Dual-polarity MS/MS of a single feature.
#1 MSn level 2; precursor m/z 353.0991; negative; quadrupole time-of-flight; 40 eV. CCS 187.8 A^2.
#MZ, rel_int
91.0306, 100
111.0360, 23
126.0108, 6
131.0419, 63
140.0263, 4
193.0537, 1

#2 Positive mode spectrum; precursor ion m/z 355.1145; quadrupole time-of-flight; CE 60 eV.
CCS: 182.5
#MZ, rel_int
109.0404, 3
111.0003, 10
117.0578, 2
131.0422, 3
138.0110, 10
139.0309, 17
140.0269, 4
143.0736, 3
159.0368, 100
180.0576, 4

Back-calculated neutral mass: 354.1064 from 353.0991 as [M-H]-; 354.1072 from 355.1145 as [M+H]+.
Q: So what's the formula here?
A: C16H17ClF2N4O
Q: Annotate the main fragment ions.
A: from the [M+H]+ precursor, 180.0576 C10H11ClN+, 139.0309 C8H8Cl+, 138.0110 C7H5ClN+, 131.0422 C5H5F2N2+
Q: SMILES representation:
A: Cn1cc(C(=O)NC2CCN(c3ccc(Cl)cc3)C2)c(C(F)F)n1
